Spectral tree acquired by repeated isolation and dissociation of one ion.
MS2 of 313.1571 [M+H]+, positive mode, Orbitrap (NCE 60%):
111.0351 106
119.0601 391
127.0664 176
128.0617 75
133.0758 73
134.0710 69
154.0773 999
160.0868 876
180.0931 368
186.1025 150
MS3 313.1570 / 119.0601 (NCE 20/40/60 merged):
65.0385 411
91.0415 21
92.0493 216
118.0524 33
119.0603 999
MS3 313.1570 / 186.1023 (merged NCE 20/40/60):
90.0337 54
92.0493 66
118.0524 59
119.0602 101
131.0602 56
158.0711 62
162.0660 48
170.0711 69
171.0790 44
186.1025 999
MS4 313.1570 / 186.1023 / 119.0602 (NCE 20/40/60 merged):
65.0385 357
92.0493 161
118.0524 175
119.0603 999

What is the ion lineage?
C16H18FN6+, minus C9H11FN4 gives C7H7N2+
C16H18FN6+, minus C5H6FN3 gives C11H12N3+, minus C4H5N gives C7H7N2+
- What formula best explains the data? C16H17FN6
- Any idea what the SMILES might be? Cc1ncnc(N2CCN(c3nc4ccccc4[nH]3)CC2)c1F
